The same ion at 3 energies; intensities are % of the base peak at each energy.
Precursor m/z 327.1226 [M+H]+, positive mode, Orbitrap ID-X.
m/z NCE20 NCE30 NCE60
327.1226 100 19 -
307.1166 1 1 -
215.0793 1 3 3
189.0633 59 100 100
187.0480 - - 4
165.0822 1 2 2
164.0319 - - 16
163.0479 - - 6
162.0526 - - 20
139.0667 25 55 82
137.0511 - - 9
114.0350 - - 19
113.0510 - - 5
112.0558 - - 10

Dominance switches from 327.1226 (C15H15F4N4+) to 189.0633 (C8H8F3N2+) across the collision energy range.
1. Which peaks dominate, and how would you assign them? 189.0633 C8H8F3N2+; 139.0667 C7H8FN2+
2. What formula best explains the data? C15H14F4N4
3. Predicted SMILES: c1(N2CCN(c3ccc(C(F)(F)F)cn3)CC2)ccc(F)cn1
